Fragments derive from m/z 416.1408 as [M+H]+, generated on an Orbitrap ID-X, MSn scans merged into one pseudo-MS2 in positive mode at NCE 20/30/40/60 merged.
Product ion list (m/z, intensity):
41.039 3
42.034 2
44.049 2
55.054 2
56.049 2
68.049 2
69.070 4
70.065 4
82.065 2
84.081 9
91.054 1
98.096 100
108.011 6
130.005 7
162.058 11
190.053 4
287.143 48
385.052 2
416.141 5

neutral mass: 415.1333
precursor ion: C18H27ClN3O4S+
fragments: 287.143 C13H23N2O3S+, 162.058 C6H12NO2S+, 98.096 C6H12N+
diagnostic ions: 84.081 = tetrahydropyridinium (piperidine type)
formula: C18H26ClN3O4S
rdbe: 7
groups: amide; sulfonamide; pyridine; piperidine; aryl chloride
smiles: CS(=O)(=O)N1CCC(C(=O)N2CCC(COc3ccncc3Cl)CC2)CC1
